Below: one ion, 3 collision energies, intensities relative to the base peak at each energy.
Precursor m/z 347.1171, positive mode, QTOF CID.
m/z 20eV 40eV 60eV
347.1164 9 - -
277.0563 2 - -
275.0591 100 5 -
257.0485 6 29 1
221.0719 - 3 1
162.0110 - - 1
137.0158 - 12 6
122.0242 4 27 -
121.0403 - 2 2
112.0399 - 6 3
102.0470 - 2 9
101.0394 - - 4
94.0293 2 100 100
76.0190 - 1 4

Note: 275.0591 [C14H12ClN2O2+] is the top peak at low CE, replaced by 94.0293 [C5H4NO+] once the energy is high.
- Adduct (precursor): [M+H]+
- Fragment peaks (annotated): 275.0591 C14H12ClN2O2+; 257.0485 C14H10ClN2O+; 137.0158 C8H6Cl+; 122.0242 C6H4NO2+; 94.0293 C5H4NO+
- What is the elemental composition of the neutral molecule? C18H19ClN2O3
- Suggested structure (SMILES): CC1(C)COC(c2cccc(Cl)c2)CN1C(=O)c1cc(O)ccn1
- Name: 2-[2-(3-chlorophenyl)-5,5-dimethylmorpholine-4-carbonyl]pyridin-4-ol
